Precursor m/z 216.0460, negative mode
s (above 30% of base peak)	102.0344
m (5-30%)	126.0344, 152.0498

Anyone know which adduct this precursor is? [M-H]-. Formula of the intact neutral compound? C12H8FNO2. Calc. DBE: 9. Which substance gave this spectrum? 3-fluoro-4-(pyridin-4-yl)benzoic acid. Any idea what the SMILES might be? c1cnccc1-c1ccc(C(=O)O)cc1F. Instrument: Orbitrap ID-X. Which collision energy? NCE 60.
